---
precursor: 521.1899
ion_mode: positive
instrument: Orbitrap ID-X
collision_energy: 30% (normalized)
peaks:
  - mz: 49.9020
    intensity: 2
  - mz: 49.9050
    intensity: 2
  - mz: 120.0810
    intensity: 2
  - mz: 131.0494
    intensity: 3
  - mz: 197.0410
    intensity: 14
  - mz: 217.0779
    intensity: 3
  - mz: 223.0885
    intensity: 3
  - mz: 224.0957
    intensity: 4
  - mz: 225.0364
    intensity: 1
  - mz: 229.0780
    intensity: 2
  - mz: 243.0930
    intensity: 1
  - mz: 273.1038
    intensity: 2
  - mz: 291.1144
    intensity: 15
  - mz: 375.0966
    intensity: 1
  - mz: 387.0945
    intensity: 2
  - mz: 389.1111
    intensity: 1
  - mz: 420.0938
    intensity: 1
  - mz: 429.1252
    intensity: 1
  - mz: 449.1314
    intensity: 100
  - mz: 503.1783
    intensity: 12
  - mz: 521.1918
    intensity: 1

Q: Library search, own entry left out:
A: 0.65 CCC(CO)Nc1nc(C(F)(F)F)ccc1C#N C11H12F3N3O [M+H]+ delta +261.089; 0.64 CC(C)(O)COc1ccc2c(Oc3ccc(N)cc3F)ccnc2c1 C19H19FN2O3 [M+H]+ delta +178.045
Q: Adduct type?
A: [M+H]+
Q: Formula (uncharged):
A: C26H27F3N2O6
Q: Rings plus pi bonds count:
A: 13
Q: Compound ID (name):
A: Tezacaftor
Q: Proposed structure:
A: CC(C)(CO)c1cc2cc(NC(=O)C3(c4ccc5c(c4)OC(F)(F)O5)CC3)c(F)cc2n1CC(O)CO
